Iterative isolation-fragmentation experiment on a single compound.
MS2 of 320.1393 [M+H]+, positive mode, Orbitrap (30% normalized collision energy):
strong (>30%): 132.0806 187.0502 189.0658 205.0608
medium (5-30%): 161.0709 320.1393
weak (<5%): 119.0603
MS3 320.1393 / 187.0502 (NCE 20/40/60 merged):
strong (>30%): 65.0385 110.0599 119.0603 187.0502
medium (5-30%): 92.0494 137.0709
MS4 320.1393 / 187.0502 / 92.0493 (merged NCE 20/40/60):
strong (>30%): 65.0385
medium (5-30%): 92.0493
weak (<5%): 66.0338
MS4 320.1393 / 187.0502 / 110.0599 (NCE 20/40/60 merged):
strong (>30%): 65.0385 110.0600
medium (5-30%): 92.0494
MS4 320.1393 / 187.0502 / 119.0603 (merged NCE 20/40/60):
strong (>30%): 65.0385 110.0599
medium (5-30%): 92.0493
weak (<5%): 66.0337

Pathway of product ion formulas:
C19H18N3O2+, minus C9H11N gives C10H7N2O2+, minus C3O2 gives C7H7N2+
- What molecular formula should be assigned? C19H17N3O2
- Inferred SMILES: N1(C(=O)c2cnc3ccc(C)cn3c2=O)CCc2ccccc2C1
